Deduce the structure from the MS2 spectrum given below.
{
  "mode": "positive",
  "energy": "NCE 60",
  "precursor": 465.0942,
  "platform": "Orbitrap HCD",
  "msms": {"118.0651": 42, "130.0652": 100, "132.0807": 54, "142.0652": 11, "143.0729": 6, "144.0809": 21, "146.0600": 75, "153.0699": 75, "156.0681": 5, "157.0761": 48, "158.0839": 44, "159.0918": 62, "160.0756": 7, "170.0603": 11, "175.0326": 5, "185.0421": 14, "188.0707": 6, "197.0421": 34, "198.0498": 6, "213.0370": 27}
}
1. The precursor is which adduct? [M+H]+
2. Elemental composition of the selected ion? C24H21N2O4S2+
3. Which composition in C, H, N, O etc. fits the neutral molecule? C24H20N2O4S2
4. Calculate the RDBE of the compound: 16
5. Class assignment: Carboxylic acids and derivatives / Amino acids, peptides, and analogues
6. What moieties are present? carboxylic acid; sulfonamide; benzene ring; indole; thiophene; alkyne
7. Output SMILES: Cc1ccc(C#Cc2ccc(S(=O)(=O)NC(Cc3c[nH]c4ccccc34)C(=O)O)s2)cc1
